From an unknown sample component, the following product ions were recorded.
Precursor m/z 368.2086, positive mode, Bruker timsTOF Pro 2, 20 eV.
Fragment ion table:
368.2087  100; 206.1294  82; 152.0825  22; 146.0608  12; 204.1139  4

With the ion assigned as [M+H]+, the free molecule has mass 368.2086 - 1.0073 = 367.2013.
Of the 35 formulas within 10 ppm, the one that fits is C20H25N5O2 (+1.4 ppm, RDBE 11).
Diagnostic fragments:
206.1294 C11H16N3O+, loss of C9H10N2O
204.1139 C11H14N3O+, loss of C9H12N2O
152.0825 C7H10N3O+, loss of C13H16N2O
146.0608 C9H8NO+, loss of C11H18N4O
Likely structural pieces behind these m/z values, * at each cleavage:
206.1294 *C1CCN(c2nccn(CC)c2=O)CC1
204.1139 *C1CCN(c2nccn(CC)c2=O)CC1
146.0608 *C(=O)c1cccnc1C1CC1
Spectrum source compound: CCn1ccnc(N2CCC(NC(=O)c3cccnc3C3CC3)CC2)c1=O, C20H25N5O2.
